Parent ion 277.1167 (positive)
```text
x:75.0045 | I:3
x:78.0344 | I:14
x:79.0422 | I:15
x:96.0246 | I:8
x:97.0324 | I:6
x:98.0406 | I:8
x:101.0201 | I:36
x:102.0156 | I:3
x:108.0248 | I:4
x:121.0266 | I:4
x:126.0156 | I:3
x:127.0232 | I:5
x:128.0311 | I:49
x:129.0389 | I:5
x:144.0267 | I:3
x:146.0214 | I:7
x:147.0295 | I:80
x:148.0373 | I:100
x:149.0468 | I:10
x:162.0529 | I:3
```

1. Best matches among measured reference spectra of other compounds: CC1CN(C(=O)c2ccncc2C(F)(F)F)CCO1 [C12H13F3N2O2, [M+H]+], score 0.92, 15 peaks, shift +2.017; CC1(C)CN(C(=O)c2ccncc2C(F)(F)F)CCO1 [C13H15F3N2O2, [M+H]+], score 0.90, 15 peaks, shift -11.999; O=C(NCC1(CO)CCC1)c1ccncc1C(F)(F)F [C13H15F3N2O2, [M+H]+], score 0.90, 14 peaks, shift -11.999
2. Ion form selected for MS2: [M+H]+
3. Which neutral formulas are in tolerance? C14H19ClF2O (+0.6 ppm), C12H15F3N2O2 (+3.1 ppm), C9H16N4O6 (+8.8 ppm), C7H18F2N4O3S (+9.6 ppm), C11H17FN2O5 (-9.9 ppm); 22 CHNOPSFCl formulas within 10 ppm
4. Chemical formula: C12H15F3N2O2
5. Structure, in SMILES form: CC(C)C(O)CNC(=O)c1ccncc1C(F)(F)F
6. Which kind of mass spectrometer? Bruker timsTOF Pro 2
7. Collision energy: 60 eV
8. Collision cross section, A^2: 164.2
